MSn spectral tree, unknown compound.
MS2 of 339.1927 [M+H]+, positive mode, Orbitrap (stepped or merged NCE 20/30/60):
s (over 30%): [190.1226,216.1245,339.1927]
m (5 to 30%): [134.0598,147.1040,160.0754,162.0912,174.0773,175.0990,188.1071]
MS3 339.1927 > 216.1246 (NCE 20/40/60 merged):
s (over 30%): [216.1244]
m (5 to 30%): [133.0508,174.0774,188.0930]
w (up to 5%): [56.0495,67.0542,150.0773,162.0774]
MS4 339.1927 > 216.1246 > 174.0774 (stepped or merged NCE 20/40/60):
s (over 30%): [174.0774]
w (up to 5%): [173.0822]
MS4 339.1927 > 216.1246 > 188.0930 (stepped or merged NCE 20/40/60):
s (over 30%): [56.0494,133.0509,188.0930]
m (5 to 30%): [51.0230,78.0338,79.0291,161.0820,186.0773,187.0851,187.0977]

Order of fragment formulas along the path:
C18H23N6O+ -(C7H9NO)-> C11H14N5+ -(C3H6)-> C8H8N5+
C18H23N6O+ -(C7H9NO)-> C11H14N5+ -(C2H4)-> C9H10N5+
FORMULA: C18H22N6O
SMILES: COc1cccc(N2CCCC(Nc3ncnc4c3cnn4C)C2)c1
